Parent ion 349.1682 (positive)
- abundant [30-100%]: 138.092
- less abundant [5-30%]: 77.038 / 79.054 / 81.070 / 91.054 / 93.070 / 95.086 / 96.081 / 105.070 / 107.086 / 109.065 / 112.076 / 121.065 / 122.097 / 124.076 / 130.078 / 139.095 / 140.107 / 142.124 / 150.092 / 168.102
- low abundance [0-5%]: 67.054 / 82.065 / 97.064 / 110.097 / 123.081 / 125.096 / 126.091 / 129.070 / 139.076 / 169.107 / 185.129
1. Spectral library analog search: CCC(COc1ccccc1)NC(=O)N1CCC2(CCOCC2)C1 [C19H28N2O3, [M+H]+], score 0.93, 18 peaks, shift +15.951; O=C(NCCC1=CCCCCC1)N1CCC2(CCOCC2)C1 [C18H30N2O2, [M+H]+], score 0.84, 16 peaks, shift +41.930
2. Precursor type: [M+H]+
3. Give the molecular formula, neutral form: C19H25ClN2O2
4. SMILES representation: C1COCCC12CCN(C(=O)NCC1(c3cccc(Cl)c3)CC1)C2
5. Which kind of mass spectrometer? Bruker timsTOF Pro 2
6. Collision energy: 40 eV
7. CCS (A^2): 183.3
